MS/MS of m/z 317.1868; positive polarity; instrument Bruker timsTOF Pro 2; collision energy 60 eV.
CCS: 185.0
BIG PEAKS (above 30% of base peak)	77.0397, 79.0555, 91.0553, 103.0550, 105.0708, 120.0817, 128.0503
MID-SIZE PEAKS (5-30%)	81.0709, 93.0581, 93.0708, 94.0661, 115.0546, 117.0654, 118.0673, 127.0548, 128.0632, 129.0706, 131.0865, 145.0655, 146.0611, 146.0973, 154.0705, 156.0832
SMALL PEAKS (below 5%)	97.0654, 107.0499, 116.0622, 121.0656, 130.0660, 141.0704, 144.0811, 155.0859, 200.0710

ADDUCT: [M+H]+
FORMULA: C18H24N2O3
NAME: 1-({4-[2-(dimethylamino)ethyl]phenyl}carbamoyl)cyclohex-3-ene-1-carboxylic acid
SMILES: CN(C)CCc1ccc(NC(=O)C2(C(=O)O)CC=CCC2)cc1
